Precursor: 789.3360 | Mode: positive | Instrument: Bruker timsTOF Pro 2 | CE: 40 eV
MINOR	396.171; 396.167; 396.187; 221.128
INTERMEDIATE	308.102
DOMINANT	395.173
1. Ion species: [2M+H]+
2. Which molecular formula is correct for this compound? C21H22N4O4
3. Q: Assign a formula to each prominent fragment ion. 308.102 C17H14N3O3+
4. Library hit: N-{[4-(morpholine-4-carbonyl)phenyl]methyl}-2-(2-oxo-2,3-dihydro-1H-1,3-benzodiazol-1-yl)acetamide
5. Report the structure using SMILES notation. O=C(Cn1c(=O)[nH]c2ccccc21)NCc1ccc(C(=O)N2CCOCC2)cc1
